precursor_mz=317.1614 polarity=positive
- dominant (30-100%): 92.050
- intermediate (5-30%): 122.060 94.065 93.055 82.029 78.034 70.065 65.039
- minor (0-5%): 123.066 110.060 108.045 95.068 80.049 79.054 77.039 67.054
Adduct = [M+H]+
Formula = C16H20N4O3
Precursor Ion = C16H21N4O3+
Smiles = C(=O)(NCc1cccnc1OC)N1CCCC1c1cc(C)no1
Name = N-[(2-methoxypyridin-3-yl)methyl]-2-(3-methyl-1,2-oxazol-5-yl)pyrrolidine-1-carboxamide
Instrument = Bruker timsTOF Pro 2
Collision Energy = 60 eV
Ccs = 172.4
